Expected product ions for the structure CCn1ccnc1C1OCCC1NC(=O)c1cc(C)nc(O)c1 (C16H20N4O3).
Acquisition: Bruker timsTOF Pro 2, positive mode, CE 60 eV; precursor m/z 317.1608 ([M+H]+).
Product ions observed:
162.103(100)
108.045(71)
109.077(44)
119.061(35)
137.071(32)
135.093(29)
134.073(28)
81.046(25)
80.050(23)
82.054(23)
136.040(22)
95.061(19)
107.061(18)
137.108(17)
133.064(15)
123.092(15)
136.095(15)
121.077(14)
97.077(12)
CCS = 180.3
